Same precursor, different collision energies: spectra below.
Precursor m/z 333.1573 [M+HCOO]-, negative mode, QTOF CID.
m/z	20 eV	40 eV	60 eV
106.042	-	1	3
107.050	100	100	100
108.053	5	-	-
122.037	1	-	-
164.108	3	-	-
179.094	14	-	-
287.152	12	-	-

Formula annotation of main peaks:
287.152 C15H19N4O2-; 179.094 C8H11N4O-; 107.050 C7H7O-
Formula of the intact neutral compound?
C15H20N4O2
Tentative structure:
Cc1ccccc1OC(C)CNC(=O)Nc1cnn(C)c1
